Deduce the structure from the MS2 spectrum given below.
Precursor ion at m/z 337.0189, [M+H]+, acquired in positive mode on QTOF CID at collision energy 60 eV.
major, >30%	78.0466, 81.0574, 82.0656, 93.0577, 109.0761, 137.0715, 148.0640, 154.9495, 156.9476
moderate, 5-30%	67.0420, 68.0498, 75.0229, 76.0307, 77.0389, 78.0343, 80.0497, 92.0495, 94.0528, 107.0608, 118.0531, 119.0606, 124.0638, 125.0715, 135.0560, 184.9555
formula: C14H13BrN2O3
smiles: c1cc(OCC(=O)Nc2cccn(C)c2=O)ccc1Br
